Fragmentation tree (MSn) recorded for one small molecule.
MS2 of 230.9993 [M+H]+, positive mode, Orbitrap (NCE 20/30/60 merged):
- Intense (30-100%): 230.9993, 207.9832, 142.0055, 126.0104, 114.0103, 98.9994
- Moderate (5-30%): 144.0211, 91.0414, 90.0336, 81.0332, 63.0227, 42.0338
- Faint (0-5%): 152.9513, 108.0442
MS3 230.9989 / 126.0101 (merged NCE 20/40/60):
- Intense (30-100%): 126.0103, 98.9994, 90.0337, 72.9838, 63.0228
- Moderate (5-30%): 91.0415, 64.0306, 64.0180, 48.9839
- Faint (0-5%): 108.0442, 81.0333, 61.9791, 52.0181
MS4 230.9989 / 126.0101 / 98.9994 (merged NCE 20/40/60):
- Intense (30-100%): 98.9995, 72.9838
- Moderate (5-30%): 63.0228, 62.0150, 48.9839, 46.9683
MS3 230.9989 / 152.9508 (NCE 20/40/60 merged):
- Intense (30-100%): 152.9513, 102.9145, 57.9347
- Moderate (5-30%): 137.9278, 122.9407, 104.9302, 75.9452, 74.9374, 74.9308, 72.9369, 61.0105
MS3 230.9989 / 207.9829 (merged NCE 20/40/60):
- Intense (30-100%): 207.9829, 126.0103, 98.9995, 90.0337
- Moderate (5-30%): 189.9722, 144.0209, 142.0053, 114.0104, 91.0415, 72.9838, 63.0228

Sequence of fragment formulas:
C8H8ClN2O2S+, minus C2H3NO2S gives C6H5ClN+, minus CHN gives C5H4Cl+
formula	C8H7ClN2O2S
name	diazoxide
smiles	CC1=NS(=O)(=O)c2cc(Cl)ccc2N1
